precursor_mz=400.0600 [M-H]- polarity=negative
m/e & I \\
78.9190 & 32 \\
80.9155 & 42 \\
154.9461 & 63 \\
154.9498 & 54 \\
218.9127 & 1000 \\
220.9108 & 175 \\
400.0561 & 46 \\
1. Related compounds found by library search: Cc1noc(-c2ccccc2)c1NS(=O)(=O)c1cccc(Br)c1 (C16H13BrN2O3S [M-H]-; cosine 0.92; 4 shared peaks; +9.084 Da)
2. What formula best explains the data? C17H24BrNO3S
3. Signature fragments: 78.9190 = bromide
4. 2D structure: CC1CCCC(NC(=O)C(C)CS(=O)(=O)c2ccc(Br)cc2)C1
5. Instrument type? Bruker timsTOF Pro 2
6. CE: 20/40/60 eV combined
7. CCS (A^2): 181.8
